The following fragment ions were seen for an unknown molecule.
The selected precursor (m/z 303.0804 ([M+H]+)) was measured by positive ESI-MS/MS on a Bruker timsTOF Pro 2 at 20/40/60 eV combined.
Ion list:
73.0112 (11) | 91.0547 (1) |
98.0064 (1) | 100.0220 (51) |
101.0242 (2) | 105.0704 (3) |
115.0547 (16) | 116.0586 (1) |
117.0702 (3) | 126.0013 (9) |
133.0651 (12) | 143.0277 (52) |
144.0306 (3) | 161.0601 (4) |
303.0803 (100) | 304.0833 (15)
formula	C15H14N2O3S
smiles	Cc1ncsc1C(=O)NC1CC(C(=O)O)c2ccccc21
